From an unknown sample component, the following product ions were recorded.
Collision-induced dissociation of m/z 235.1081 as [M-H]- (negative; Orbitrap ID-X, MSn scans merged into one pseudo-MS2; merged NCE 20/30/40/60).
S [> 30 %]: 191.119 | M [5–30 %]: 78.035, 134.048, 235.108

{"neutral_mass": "236.1161", "neutral_losses": "CO2 (carbon dioxide) to 191.119", "formula": "C12H16N2O3", "smiles": "CC(C)(C)CNC(=O)c1ccc(C(=O)O)cn1"}
